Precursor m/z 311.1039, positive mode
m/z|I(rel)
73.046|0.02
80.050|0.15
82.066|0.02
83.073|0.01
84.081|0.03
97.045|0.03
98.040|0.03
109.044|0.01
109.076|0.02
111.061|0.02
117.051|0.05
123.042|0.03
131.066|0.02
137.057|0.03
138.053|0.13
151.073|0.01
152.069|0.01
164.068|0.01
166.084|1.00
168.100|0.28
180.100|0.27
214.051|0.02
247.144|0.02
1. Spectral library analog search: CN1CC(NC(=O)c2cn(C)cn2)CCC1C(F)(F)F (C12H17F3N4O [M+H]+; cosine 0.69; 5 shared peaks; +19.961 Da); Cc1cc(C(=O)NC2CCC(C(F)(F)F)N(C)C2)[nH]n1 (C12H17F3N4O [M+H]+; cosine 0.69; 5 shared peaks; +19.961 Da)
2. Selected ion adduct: [M+H]+
3. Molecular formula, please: C12H17F3N2O2S
4. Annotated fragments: 168.100 C7H13F3N+; 166.084 C7H11F3N+; 80.050 C5H6N+
5. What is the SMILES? N#CC1(CS(=O)(=O)N2CCCC(CC(F)(F)F)C2)CC1
6. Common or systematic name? 1-({[3-(2,2,2-trifluoroethyl)piperidin-1-yl]sulfonyl}methyl)cyclopropane-1-carbonitrile
7. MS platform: Bruker timsTOF Pro 2
8. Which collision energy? 40 eV
